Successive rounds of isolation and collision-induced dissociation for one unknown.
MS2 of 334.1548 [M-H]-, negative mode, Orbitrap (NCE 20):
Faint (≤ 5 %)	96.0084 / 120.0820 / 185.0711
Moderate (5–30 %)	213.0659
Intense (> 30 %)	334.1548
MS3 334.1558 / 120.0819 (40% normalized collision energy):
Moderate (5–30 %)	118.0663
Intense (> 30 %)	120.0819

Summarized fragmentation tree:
C20H20N3O2-, minus C12H10N2O2 gives C8H10N-
Identify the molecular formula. C20H21N3O2. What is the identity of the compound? N-(3,4-DIMETHYLPHENYL)-2-[3-(4-METHYLPHENYL)-5-OXO-2,5-DIHYDRO-1H-PYRAZOL-1-YL]ACETAMIDE. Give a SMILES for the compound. Cc1ccc(-c2cc(=O)n(CC(=O)Nc3ccc(C)c(C)c3)[nH]2)cc1.
